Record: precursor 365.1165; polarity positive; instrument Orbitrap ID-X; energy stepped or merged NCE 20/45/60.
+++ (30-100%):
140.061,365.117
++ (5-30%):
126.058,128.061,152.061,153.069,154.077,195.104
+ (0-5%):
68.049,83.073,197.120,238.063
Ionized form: [M+H]+
Mass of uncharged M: 364.1102
Precursor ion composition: C17H19ClFN4O2+
Identify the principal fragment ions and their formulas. 197.120 C9H14FN4+, 195.104 C9H12FN4+, 154.077 C7H9FN3+, 152.061 C7H7FN3+, 140.061 C6H7FN3+, 128.061 C5H7FN3+, 83.073 C5H9N+, 68.049 C4H6N+
Can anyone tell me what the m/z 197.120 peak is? C9H14FN4+
Which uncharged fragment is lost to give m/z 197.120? C8H5ClO2
What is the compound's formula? C17H18ClFN4O2
Sum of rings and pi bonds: 10
Contained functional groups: amide, aniline nitrogen, benzene ring, piperazine, pyrimidine, aryl fluoride, aryl chloride
Inferred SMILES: Cc1ncnc(N2CCN(C(=O)COc3cccc(Cl)c3)CC2)c1F
